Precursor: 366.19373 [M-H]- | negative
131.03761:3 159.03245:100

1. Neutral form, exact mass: 367.2008
2. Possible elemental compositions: C20H25N5O2 (+0.5 ppm), C17H34FNO2S2 (-1.3 ppm), C14H31Cl2N7 (-2.2 ppm), C15H26ClN9 (+2.8 ppm), C18H30N3O3P (-4.0 ppm); 18 CHNOPSFCl formulas within 5 ppm
3. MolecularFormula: C20H25N5O2
4. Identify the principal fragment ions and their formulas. 159.03245 C9H5NO2-; 131.03761 C8H5NO-
5. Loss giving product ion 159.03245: C11H19N4
6. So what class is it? Quinolones and derivatives
7. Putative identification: 3,4-Dehydro Cilostazol
8. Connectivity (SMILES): O=c1ccc2cc(OCCCCc3nnnn3C3CCCCC3)ccc2[nH]1
9. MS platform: Orbitrap ID-X
10. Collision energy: NCE 60%
